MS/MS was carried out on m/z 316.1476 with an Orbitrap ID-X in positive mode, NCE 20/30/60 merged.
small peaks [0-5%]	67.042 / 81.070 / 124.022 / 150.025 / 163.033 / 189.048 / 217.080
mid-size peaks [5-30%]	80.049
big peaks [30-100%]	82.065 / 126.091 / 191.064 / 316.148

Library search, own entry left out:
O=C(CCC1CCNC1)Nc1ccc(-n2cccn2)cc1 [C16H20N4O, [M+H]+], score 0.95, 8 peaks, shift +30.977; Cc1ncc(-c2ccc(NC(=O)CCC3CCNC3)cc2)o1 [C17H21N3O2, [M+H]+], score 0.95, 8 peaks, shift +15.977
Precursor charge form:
[M+H]+
Which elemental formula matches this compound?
C17H21N3OS
Calculated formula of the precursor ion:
C17H22N3OS+
Can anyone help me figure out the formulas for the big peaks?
191.064 C10H11N2S+, 126.091 C7H12NO+, 82.065 C5H8N+
Give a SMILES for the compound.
c1cc(NC(=O)CCC2CCNC2)cc2sc(C3CC3)nc12
